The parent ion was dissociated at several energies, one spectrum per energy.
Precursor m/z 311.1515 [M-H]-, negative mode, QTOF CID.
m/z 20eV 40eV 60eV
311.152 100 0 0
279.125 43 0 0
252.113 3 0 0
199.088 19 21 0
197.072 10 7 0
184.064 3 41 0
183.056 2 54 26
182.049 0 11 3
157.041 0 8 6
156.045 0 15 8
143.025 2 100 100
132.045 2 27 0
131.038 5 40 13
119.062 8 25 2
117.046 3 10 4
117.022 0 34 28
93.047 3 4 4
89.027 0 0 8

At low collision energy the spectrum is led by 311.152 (C17H19N4O2-); at high energy, 143.025 (C8H3N2O-) takes over.
Q: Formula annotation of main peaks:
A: 279.125 C16H15N4O-; 199.088 C12H11N2O-; 184.064 C11H8N2O-; 183.056 C11H7N2O-; 182.049 C11H6N2O-; 156.045 C10H6NO-; 143.025 C8H3N2O-; 132.045 C8H6NO-
Q: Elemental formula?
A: C17H20N4O2
Q: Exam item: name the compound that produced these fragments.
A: 4-{[(4R)-2-(1H-imidazol-2-yl)-4-methoxypyrrolidin-1-yl]methyl}-2-methoxybenzonitrile
Q: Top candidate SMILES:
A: COc1cc(CN2CC(OC)CC2c2ncc[nH]2)ccc1C#N
